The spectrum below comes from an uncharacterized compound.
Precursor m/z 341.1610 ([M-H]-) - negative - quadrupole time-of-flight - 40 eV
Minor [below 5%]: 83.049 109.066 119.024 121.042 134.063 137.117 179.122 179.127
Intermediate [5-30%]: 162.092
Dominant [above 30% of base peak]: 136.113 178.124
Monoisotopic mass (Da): 342.1692
PRECURSOR_FORMULA: C18H21N4O3-
Which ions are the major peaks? 178.124 C11H16NO-, 162.092 C10H12NO-, 136.113 C9H14N-
The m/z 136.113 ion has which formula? C9H14N-
What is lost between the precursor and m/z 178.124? C7H5N3O2
Formula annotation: C18H22N4O3
Double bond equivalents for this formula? 10
Identify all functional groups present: amide; urea; pyridine; piperidine; furan
Elucidated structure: Cc1ccc(C2CC(C)CCN2C(=O)Nc2ccc(C(N)=O)nc2)o1
